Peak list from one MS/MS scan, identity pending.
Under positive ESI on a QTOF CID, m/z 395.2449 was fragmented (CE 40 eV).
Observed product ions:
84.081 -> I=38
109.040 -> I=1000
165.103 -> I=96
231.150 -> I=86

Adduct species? [M+H]+. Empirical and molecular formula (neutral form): C23H30N4O2. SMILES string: COc1ccc2[nH]cc(C3CCN(C(=O)c4cn(C(C)(C)C)nc4C)CC3)c2c1.
